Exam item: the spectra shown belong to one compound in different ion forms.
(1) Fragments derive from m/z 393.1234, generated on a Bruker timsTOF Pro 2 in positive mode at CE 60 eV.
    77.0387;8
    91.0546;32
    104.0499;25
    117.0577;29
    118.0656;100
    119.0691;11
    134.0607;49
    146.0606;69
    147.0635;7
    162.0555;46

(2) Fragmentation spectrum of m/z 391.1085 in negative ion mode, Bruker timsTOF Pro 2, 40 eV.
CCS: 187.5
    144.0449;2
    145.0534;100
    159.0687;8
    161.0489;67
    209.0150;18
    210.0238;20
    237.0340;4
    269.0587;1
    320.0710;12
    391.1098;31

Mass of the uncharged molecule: 392.1161 from 393.1234 as [M+H]+, 392.1158 from 391.1085 as [M-H]-.
formula	C17H20N4O5S
fragments	from the [M+H]+ precursor, 146.0606 C9H8NO+, 134.0607 C8H8NO+, 118.0656 C8H8N+, 117.0577 C8H7N+, 91.0546 C7H7+
smiles	CCc1nnc(C2CN(S(=O)(=O)c3ccc4c(c3)CCC(=O)N4)CCO2)o1
